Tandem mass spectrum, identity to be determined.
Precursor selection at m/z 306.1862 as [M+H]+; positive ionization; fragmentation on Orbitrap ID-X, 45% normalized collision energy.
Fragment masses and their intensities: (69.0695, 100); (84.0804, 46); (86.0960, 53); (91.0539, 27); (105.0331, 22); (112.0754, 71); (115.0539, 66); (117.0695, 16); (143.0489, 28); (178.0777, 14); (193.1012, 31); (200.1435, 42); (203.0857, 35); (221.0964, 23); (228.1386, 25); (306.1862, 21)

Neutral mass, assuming [M+H]+: 306.1862 - 1.0073 = 305.1789 Da.
Candidates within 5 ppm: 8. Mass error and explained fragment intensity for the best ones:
C18H24FNO2 -0.6 ppm, 83%
C13H25ClFN5 +2.2 ppm, 53%
C21H23NO +3.1 ppm, 100%
C11H21F2N7O +4.5 ppm, 76%
Preferred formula C21H23NO -- +3.1 ppm, RDBE 11, strongest fragment support.
Interpreting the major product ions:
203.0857 C16H11+, loss of C5H13NO
200.1435 C14H18N+, loss of C7H6O
193.1012 C15H13+, loss of C6H11NO
143.0489 C10H7O+, loss of C11H17N
115.0539 C9H7+, loss of C12H17NO
112.0754 C6H10NO+, loss of C15H14
86.0960 C5H12N+, loss of C16H12O
84.0804 C5H10N+, loss of C16H14O; tetrahydropyridinium (piperidine type)
69.0695 C5H9+, loss of C16H15NO
The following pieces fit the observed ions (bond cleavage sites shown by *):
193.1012 *C1CC1(c1ccccc1)c1ccccc1
112.0754 *C(=O)N1CCCCC1
86.0960 *N1CCCCC1
84.0804 *N1CCCCC1
Which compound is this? 1-[(2,2-diphenylcyclopropyl)carbonyl]piperidine, C21H23NO, SMILES c1cccc(C2(c3ccccc3)CC2C(=O)N2CCCCC2)c1.
